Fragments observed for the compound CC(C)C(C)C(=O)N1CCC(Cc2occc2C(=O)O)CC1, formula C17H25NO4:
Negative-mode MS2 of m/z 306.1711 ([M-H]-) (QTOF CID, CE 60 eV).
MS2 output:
79.055=208
80.027=901
91.056=97
95.051=126
102.046=94
105.072=126
106.042=410
107.050=114
113.096=374
114.092=818
117.071=374
119.050=343
120.057=304
133.066=861
135.081=400
140.107=999
